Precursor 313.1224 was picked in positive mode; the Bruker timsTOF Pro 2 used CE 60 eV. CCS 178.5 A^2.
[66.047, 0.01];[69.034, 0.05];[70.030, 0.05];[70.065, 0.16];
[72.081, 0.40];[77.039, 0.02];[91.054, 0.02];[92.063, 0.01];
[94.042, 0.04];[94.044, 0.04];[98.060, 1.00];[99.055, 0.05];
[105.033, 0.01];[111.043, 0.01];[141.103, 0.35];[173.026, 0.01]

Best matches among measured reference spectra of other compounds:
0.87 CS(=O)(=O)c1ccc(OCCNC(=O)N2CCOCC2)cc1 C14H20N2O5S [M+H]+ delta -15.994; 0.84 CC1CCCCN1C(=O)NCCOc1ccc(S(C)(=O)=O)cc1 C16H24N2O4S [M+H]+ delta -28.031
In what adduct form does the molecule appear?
[M+H]+
Formulas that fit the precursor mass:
C14H20N2O4S (+2.4 ppm), C7H15ClF2N10 (+4.3 ppm), C10H20N2O9 (-5.6 ppm), C15H21FN2S2 (+6.7 ppm); 49 CHNOPSFCl formulas within 10 ppm
Molecular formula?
C14H20N2O4S
Annotated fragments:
141.103 C7H13N2O+; 98.060 C5H8NO+; 72.081 C4H10N+
Which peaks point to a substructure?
70.065 = pyrrolinium (proline/pyrrolidine immonium)
Structural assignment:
CS(=O)(=O)c1ccc(OCCNC(=O)N2CCCC2)cc1
